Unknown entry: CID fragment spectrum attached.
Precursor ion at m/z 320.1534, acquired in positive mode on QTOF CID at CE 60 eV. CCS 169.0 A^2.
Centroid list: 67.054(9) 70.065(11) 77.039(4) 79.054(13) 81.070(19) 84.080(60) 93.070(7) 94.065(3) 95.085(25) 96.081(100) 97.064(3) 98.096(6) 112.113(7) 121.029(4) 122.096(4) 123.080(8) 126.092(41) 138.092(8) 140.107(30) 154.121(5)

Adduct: [M+H]+
Formula: C14H25NO5S
Smiles: CC(C)(C)S(=O)(=O)CC(=O)N1CCCC(CCC(=O)O)C1
